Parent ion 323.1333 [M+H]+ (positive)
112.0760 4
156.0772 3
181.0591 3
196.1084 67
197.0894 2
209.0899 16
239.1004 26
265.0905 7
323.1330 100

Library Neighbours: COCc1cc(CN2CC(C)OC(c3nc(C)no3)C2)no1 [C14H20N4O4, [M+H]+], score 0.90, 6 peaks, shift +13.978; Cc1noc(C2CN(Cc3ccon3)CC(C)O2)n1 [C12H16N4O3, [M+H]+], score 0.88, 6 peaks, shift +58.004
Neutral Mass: 322.1253
Formula: C12H17F3N4O3
Smiles: Cc1noc(C2CN(CC(=O)NCC(F)(F)F)CC(C)O2)n1
Instrument: Bruker timsTOF Pro 2
Collision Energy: 20 eV
Ccs: 177.1
